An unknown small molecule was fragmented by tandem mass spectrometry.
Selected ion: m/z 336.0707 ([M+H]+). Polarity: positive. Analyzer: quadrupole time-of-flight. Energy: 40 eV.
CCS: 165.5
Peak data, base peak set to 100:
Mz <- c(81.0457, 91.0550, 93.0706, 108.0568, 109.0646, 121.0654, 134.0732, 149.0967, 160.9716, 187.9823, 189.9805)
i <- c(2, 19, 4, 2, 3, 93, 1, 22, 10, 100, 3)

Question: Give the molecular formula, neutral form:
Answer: C15H18BrN3O
Question: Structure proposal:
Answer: c1(N(C)C(CC)c2ccccc2OC)ncncc1Br
